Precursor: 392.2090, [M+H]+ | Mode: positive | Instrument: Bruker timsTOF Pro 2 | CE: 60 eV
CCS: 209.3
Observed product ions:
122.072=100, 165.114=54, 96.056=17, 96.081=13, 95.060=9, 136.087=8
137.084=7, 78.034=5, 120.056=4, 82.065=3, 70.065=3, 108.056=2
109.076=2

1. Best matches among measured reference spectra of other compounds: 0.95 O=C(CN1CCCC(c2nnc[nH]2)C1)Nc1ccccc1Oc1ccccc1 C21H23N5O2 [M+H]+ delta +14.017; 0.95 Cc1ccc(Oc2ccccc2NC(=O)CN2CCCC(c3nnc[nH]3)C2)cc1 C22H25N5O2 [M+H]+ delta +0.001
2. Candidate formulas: C20H30N3O3P (-1.9 ppm), C22H25N5O2 (+2.3 ppm), C17H25F4N5O (+5.6 ppm), C13H28F3N5O5 (-6.5 ppm), C11H31ClFN9OS (-7.1 ppm); 63 CHNOPSFCl formulas within 10 ppm
3. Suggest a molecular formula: C22H25N5O2
4. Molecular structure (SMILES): Cc1cccc(Oc2ccc(NC(=O)CN3CCCC(c4nnc[nH]4)C3)cc2)c1
